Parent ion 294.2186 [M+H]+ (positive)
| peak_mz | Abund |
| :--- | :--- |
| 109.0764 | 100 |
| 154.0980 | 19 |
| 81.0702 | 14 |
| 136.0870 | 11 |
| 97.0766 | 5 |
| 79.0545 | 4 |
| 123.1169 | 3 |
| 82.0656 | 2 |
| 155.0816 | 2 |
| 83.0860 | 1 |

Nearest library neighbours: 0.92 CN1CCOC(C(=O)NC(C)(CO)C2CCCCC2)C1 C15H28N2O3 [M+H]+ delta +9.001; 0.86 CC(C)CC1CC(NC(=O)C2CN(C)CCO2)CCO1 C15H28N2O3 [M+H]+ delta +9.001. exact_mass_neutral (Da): 293.2103. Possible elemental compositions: C9H27N9S (+1.1 ppm), C16H27N3O2 (+3.4 ppm), C13H31N3O2S (-8.1 ppm); 9 CHNOPSFCl formulas within 10 ppm. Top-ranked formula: C16H27N3O2. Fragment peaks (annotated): 154.0980 C7H12N3O+; 109.0764 C6H9N2+; 81.0702 C6H9+. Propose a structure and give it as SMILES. C1(C(C)(CO)NC(=O)Cn2nc(C)cc2C)CCCCC1. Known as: N-(2-cyclohexyl-1-hydroxypropan-2-yl)-2-(3,5-dimethyl-1H-pyrazol-1-yl)acetamide. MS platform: Bruker timsTOF Pro 2. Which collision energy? 40 eV. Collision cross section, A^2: 177.0.
